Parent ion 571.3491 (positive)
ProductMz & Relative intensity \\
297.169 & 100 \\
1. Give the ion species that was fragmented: [2M+Na]+
2. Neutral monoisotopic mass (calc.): 274.1794
3. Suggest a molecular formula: C15H22N4O
4. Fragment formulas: 297.169 C15H22N4NaO+
5. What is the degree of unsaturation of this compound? 7
6. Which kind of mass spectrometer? Bruker timsTOF Pro 2
7. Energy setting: 20 eV
8. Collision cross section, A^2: 256.4
